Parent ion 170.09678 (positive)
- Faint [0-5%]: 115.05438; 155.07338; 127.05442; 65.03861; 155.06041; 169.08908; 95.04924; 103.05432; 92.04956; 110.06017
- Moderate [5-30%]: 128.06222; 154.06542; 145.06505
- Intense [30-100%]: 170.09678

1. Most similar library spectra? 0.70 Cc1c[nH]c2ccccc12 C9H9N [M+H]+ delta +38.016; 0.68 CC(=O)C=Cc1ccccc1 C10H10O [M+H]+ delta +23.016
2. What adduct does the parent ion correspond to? [M]+
3. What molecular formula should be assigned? C12H12N+
4. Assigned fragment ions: 155.07338 C11H9N+; 154.06542 C11H8N+
5. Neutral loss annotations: CH3 (a methyl radical) to 155.07338
6. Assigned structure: C[n+]1ccc(-c2ccccc2)cc1
7. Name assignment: Cyperquat
8. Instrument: Orbitrap ID-X
9. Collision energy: stepped or merged NCE 20/60/75
